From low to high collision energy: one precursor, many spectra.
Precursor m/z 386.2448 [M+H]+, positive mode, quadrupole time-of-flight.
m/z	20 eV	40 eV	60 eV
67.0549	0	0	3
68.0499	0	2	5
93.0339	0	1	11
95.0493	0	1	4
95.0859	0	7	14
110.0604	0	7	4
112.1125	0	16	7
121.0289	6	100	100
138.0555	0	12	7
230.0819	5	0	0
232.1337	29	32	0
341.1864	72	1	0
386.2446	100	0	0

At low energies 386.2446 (C22H32N3O3+) dominates the spectrum; 121.0289 (C7H5O2+) does so at high energies.
FRAGMENTS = 341.1864 C20H25N2O3+; 232.1337 C14H18NO2+; 138.0555 C7H8NO2+; 121.0289 C7H5O2+; 112.1125 C7H14N+; 95.0859 C7H11+; 93.0339 C6H5O+
FORMULA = C22H31N3O3
SMILES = Cc1noc(C)c1COc1ccc(C(=O)NCC2(N(C)C)CCCCC2)cc1
